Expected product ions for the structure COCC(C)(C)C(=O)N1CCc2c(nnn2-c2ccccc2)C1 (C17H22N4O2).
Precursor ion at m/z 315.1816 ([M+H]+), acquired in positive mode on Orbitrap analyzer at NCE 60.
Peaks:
M/Z,intensity,label
55.0544,100,C4H7+
87.0807,52,C5H11O+
109.0401,24,
128.0625,16,
129.0704,18,
145.0767,29,
156.0815,16,
214.0988,25,
